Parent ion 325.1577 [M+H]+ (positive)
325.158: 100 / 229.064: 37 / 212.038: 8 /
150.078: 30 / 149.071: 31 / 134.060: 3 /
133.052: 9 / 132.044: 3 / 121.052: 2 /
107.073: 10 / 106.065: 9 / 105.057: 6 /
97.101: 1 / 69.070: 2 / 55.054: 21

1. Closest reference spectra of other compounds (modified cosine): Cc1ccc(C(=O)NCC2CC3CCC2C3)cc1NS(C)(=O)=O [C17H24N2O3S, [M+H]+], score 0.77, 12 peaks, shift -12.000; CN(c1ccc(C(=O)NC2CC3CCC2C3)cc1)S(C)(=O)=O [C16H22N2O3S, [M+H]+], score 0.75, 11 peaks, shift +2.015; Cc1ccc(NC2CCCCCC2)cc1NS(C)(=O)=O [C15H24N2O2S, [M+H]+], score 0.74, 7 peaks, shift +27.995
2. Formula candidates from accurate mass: C15H26ClFO4 (+0.2 ppm), C16H24N2O3S (-1.0 ppm), C13H22F2N2O5 (+2.3 ppm), C16H21F5O (-2.6 ppm); 20 CHNOPSFCl formulas within 5 ppm
3. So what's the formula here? C16H24N2O3S
4. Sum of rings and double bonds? 6
5. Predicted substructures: amide; aniline nitrogen; sulfonamide; benzene ring
6. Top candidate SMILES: CN(c1ccc(C(=O)NC2CCCCCC2)cc1)S(C)(=O)=O
7. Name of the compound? N-cycloheptyl-4-[methyl(methylsulfonyl)amino]benzamide
8. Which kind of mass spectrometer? Orbitrap ID-X
9. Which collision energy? stepped or merged NCE 15/20/45/60
